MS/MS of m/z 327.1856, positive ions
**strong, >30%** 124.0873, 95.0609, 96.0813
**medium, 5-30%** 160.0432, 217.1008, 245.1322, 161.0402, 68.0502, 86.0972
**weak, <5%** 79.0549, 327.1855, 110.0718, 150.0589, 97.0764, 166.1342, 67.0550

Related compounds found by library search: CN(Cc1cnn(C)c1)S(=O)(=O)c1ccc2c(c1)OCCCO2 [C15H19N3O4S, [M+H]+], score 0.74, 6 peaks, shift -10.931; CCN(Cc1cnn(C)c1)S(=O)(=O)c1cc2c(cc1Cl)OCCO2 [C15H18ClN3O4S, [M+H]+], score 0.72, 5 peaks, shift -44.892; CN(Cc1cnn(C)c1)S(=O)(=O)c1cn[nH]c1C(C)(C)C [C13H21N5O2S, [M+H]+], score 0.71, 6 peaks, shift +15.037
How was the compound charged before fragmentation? [M+H]+
So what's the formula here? C15H26N4O2S
Precursor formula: C15H27N4O2S+
Formula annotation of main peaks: 124.0873 C6H10N3+, 96.0813 C6H10N+, 95.0609 C5H7N2+
functional_groups: sulfonamide, piperidine, pyrrolidine, pyrazole
Compound: N-[(1-methyl-1H-pyrazol-4-yl)methyl]-N-(2-methylpropyl)-2-azabicyclo[2.2.1]heptane-2-sulfonamide
Predicted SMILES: CC(C)CN(Cc1cnn(C)c1)S(=O)(=O)N1CC2CCC1C2
MS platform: Bruker timsTOF Pro 2
Which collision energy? 40 eV
Collision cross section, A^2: 181.3
